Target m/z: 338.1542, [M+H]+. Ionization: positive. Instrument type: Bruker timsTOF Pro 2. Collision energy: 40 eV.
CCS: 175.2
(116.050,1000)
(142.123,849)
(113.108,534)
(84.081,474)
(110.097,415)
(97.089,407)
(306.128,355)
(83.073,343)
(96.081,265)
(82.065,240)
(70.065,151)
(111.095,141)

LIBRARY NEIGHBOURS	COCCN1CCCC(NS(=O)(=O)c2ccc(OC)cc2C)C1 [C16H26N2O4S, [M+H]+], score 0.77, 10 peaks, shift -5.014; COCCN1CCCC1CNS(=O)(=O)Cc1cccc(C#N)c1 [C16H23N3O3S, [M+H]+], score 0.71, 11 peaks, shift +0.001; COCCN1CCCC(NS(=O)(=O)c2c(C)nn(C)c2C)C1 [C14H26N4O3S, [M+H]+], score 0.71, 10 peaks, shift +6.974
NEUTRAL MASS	337.1460
CANDIDATE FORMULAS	C16H23N3O3S (+2.7 ppm), C10H24N7O2PS (+5.8 ppm), C18H21F2NO3 (-6.0 ppm), C10H23ClF3N5O2 (-6.9 ppm), C13H24F5NOS (-8.8 ppm); 47 CHNOPSFCl formulas within 10 ppm
FORMULA	C16H23N3O3S
DIAGNOSTIC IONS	84.081 = tetrahydropyridinium (piperidine type)
SMILES	c1cc(C#N)cc(CS(=O)(=O)NC2CCCN(CCOC)C2)c1
